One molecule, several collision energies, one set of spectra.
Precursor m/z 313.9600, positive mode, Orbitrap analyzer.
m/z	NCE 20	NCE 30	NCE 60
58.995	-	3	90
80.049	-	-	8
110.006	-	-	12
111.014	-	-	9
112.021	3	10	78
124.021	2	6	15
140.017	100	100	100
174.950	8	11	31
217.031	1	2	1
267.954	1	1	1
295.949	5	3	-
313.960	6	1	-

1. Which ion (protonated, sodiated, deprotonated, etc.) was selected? [M+H]+
2. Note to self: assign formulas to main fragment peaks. 174.950 C4H4BrN2O+, 140.017 C6H6NOS+, 124.021 C6H6NS+, 112.021 C5H6NS+, 110.006 C5H4NS+
3. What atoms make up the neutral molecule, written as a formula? C10H8BrN3O2S
4. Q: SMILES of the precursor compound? Brc1cnc(OC2(c3nccs3)COC2)nc1
